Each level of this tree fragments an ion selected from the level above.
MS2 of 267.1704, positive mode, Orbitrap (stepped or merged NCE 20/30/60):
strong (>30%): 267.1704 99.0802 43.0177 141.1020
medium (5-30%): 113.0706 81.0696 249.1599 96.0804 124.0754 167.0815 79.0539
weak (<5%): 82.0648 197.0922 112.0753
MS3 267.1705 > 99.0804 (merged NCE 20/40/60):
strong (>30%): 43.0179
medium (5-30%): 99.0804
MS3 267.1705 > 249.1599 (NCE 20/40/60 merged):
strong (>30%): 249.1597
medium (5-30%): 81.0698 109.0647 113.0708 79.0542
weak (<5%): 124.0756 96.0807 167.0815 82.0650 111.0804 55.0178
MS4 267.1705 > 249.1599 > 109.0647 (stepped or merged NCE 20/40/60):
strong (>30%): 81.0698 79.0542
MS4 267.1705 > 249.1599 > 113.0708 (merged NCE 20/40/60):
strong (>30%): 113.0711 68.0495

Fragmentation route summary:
C14H23N2O3+ -(C8H12N2O2)-> C6H11O+
C14H23N2O3+ -(H2O)-> C14H21N2O2+ -(C7H12N2O)-> C7H9O+
C14H23N2O3+ -(H2O)-> C14H21N2O2+ -(C9H12O)-> C5H9N2O+
Q: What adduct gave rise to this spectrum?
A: [M+H]+
Q: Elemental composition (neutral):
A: C14H22N2O3
Q: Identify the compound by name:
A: 7-(3,5-dimethyloxolane-2-carbonyl)-2,7-diazaspiro[4.4]nonan-3-one
Q: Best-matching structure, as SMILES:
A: C1(C(=O)N2CCC3(CNC(=O)C3)C2)OC(C)CC1C
